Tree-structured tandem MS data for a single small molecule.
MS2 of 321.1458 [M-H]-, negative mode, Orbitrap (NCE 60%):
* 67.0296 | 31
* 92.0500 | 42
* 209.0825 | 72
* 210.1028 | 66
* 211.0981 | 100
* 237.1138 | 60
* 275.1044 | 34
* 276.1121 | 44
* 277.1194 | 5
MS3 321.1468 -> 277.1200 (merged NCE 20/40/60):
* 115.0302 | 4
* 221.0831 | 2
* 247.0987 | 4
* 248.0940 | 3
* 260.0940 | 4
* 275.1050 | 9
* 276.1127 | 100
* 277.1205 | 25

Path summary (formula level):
C17H17N6O- -(C2H4O)-> C15H13N6-
Deduce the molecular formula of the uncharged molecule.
C17H18N6O
Connectivity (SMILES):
OCCn1cc(Nc2nc(-c3cccnc3)nc3c2CCC3)cn1
